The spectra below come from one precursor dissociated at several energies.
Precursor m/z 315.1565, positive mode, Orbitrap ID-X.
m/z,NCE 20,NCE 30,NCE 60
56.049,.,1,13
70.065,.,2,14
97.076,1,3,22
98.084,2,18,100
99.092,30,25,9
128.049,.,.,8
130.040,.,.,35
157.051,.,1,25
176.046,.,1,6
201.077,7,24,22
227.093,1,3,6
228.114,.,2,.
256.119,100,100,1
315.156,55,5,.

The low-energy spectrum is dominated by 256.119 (C13H14N5O+), the high-energy spectrum by 98.084 (C5H10N2+).
{"adduct": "[M+H]+", "formula": "C15H18N6O2", "smiles": "CNC(=O)CN1CCN(C(=O)c2nnc3ccccc3n2)CC1"}
